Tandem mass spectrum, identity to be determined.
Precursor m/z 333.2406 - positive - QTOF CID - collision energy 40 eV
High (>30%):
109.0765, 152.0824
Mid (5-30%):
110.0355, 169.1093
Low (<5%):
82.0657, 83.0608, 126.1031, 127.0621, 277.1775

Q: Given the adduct [M+H]+, what is the neutral mass? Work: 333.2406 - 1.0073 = 332.2333 Da.
We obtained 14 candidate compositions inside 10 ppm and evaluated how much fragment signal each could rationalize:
C14H29FN6O2 -0.8 ppm, 57%
C15H33N4O2P -2.4 ppm, 58%
C17H28N6O +2.6 ppm, 100%
Formula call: C17H28N6O | +2.6 ppm | RDBE 7
Proposed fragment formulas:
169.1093 C7H13N4O+, loss of C10H16N2
152.0824 C7H10N3O+, loss of C10H19N3
127.0621 C4H7N4O+, loss of C13H22N2
126.1031 C6H12N3+, loss of C11H17N3O
110.0355 C4H4N3O+, loss of C13H25N3
109.0765 C6H9N2+, loss of C11H20N4O
Everything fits 1-[1-(1-tert-butyl-3-methyl-1H-pyrazol-4-yl)ethyl]-3-(1-propyl-1H-pyrazol-4-yl)urea, C17H28N6O, SMILES CCCn1cc(NC(=O)NC(C)c2cn(C(C)(C)C)nc2C)cn1.
